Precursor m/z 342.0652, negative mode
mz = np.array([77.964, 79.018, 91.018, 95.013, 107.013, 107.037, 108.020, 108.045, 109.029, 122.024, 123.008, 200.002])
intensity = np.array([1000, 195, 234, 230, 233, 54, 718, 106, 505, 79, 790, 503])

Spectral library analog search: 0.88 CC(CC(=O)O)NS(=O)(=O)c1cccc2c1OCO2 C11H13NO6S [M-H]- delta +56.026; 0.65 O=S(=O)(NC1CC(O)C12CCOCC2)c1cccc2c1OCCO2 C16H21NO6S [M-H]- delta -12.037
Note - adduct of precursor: [M-H]-
Possible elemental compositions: C14H17NO7S (-0.3 ppm), C12H15Cl2N7O (+2.8 ppm), C15H19ClNO4P (-4.5 ppm); 91 CHNOPSFCl formulas within 10 ppm
Give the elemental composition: C14H17NO7S
Label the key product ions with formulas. 200.002 C7H6NO4S-; 109.029 C6H5O2-; 108.020 C6H4O2-; 91.018 C6H3O-; 77.964 NO2S-
Proposed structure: C1Oc2cccc(S(=O)(=O)NCC3(C(=O)O)CCOCC3)c2O1
Which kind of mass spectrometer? Bruker timsTOF Pro 2
Energy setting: 60 eV
Collision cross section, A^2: 179.6
